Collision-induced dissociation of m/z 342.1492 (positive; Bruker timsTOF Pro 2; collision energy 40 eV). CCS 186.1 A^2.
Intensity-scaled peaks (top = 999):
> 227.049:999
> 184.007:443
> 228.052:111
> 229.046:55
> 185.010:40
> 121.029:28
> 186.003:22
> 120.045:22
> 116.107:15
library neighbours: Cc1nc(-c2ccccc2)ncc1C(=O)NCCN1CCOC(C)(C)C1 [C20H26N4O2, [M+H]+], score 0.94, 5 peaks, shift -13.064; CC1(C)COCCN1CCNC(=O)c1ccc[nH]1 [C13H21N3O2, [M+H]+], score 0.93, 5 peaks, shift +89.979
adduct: [M+H]+
formula: C15H23N3O4S
fragments: 227.049 C9H11N2O3S+, 184.007 C7H6NO3S+
smiles: CC1(C)COCCN1CCNC(=O)c1ccc(S(N)(=O)=O)cc1
name: N-[2-(3,3-dimethylmorpholin-4-yl)ethyl]-4-sulfamoylbenzamide
